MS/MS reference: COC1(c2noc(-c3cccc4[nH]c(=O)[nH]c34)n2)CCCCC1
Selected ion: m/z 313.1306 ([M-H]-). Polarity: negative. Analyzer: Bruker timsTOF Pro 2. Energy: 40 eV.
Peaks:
129.0335 11
132.0336 25 C7H4N2O-
157.0282 64
159.0193 3
174.0297 2
183.0318 4 C9H3N4O-
200.0341 100
253.0720 5 C13H9N4O2-
281.1039 5 C15H13N4O2-
CCS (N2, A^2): 181.2
